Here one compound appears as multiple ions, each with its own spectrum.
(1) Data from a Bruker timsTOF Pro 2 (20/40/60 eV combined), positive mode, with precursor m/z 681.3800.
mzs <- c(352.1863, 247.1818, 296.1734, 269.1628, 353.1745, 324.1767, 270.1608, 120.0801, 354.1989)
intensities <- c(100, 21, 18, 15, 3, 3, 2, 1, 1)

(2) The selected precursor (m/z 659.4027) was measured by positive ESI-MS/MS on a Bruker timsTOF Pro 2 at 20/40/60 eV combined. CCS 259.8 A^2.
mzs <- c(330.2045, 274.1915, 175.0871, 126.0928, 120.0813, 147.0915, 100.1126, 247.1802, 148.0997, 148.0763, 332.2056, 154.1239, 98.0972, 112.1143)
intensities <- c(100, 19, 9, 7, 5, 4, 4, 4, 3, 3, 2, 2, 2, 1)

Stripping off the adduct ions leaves 329.1954 from 681.3800 as [2M+Na]+; 329.1977 from 659.4027 as [2M+H]+.
Which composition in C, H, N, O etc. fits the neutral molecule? C16H23N7O. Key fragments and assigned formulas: from the [2M+Na]+ precursor, 352.1863 C16H23N7NaO+. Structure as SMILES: O=C(C1CCCN(c2ccc3nnnn3n2)C1)N1CCCCCC1.
